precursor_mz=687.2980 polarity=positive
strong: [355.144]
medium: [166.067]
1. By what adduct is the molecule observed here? [2M+Na]+
2. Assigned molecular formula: C18H21FN2O3
3. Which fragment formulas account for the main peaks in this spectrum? 166.067 C9H9FNO+
4. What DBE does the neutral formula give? 9
5. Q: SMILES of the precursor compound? CCOc1ccc(NC(=O)c2ccc(N(C)C)cc2F)cc1CO
6. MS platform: Bruker timsTOF Pro 2
7. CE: 60 eV
8. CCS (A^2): 264.7
